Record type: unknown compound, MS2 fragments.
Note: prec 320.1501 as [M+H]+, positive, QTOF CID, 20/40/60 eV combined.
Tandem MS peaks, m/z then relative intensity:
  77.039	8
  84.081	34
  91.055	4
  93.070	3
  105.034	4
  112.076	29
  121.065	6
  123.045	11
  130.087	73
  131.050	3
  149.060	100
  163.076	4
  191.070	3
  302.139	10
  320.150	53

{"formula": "C17H21NO5", "smiles": "O=C(O)C1CCCN(C(=O)CCc2ccc3c(c2)OCCO3)C1", "name": "1-[3-(2,3-dihydro-1,4-benzodioxin-6-yl)propanoyl]piperidine-3-carboxylic acid"}
